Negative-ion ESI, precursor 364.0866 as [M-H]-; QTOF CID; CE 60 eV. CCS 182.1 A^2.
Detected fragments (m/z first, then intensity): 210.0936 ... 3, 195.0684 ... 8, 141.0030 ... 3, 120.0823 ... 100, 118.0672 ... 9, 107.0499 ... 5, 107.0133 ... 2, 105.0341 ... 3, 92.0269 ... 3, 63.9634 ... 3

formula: C17H19NO6S
smiles: COc1cc(S(=O)(=O)N(C)c2cccc(C)c2)cc(C(=O)O)c1OC
